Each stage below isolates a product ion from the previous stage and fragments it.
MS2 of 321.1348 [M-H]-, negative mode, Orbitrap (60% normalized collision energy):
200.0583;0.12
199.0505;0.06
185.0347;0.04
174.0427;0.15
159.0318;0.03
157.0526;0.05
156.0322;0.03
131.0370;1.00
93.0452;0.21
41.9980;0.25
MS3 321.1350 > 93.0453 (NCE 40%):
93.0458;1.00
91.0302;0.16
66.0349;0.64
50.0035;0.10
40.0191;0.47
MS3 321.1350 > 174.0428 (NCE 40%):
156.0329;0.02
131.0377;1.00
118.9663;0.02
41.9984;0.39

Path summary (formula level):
C18H17N4O2- -(C13H12N2O2)-> C5H5N2-
C18H17N4O2- -(C9H11N2)-> C9H6N2O2-
formula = C18H18N4O2
smiles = COc1ccc2cc(C(=O)NC3CN(c4ccccn4)C3)[nH]c2c1
